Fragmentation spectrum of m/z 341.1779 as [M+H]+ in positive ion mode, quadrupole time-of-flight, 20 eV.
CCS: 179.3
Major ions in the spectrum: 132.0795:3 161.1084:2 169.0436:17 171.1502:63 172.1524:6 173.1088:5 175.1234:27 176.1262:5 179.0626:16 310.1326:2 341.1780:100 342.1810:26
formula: C19H21FN4O
smiles: C1CC(CN(C)c2nc3cc(F)ccc3o2)C(c2cccnc2)N1C
